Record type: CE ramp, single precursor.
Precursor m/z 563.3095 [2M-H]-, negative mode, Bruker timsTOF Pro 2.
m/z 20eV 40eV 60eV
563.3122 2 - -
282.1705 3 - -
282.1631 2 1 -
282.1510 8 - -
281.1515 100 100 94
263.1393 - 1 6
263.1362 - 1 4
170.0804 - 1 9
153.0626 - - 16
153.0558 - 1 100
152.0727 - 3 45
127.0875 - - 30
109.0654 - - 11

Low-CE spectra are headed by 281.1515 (C14H21N2O4-); high-CE spectra are headed by 153.0558 (C8H9O3-).
Formula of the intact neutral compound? C14H22N2O4
Suggested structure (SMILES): NC(=O)C1CCCN(C(=O)C2CCCC(C(=O)O)C2)C1
